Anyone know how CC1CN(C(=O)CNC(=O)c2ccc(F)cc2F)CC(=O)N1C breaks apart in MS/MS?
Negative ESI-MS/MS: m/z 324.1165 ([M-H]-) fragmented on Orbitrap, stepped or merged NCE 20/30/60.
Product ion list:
strong (>30%): 324.1165 [C15H16F2N3O3-] 210.0879 [C9H12N3O3-] 176.0148 [C9H3FNO2-] 150.0355 [C8H5FNO-] 138.0356 [C7H5FNO-] 120.0250 [C7H3FN-] 113.0204 [C6H3F2-] 93.0141 [C6H2F-] 41.9981 [CNO-]
medium (5-30%): 304.1100 [C15H15FN3O3-] 196.0210 [C9H4F2NO2-] 194.0252
